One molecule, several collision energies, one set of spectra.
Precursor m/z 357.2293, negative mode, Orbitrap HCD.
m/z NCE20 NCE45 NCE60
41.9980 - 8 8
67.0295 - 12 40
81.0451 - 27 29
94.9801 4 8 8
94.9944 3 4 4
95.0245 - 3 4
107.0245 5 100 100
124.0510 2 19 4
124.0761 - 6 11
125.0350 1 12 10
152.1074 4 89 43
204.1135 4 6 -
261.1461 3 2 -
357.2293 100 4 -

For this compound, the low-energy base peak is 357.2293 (C20H29N4O2-) and the high-energy base peak is 107.0245 (C5H3N2O-).
{"adduct": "[M-H]-", "fragments": "152.1074 C9H14NO-; 124.0761 C7H10NO-; 124.0510 C5H6N3O-; 107.0245 C5H3N2O-; 81.0451 C4H5N2-; 67.0295 C3H3N2-", "formula": "C20H30N4O2", "smiles": "CN(C(=O)C1CC2(CCC2)C1)C1CCCN(C(=O)Cc2ccn[nH]2)CC1"}
